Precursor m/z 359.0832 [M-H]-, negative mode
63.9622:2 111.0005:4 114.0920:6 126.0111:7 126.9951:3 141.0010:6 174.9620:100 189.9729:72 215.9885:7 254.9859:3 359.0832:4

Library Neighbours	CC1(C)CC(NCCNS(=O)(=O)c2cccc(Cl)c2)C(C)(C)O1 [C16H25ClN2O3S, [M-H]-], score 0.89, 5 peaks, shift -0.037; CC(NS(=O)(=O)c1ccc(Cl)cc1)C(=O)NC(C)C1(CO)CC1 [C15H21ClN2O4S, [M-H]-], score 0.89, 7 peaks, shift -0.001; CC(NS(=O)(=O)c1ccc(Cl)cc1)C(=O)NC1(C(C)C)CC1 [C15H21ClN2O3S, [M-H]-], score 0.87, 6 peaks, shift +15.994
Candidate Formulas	C18H17ClF4O (+0.2 ppm), C16H14ClFN6O (+0.9 ppm), C15H21ClN2O4S (-1.6 ppm), C10H15F3N4O7 (+3.3 ppm), C16H16N4O4S (+3.5 ppm); 61 CHNOPSFCl formulas within 5 ppm
Formula	C15H21ClN2O4S
Rdbe	6
Smiles	CC(NS(=O)(=O)c1ccc(Cl)cc1)C(=O)NCC1(O)CCCC1
Instrument	Orbitrap ID-X
Collision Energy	NCE 45%
